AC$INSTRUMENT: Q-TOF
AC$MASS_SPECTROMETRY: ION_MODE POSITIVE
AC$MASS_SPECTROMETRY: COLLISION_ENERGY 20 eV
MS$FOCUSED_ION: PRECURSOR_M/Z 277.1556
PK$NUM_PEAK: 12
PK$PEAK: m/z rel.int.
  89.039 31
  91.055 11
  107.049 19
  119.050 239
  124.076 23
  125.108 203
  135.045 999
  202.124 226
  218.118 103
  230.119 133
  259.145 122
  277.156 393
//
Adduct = [M+H]+
Formula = C15H20N2O3
Name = 1-[3-(hydroxymethyl)benzoyl]-N,3-dimethylpyrrolidine-3-carboxamide
Smiles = CNC(=O)C1(C)CCN(C(=O)c2cccc(CO)c2)C1
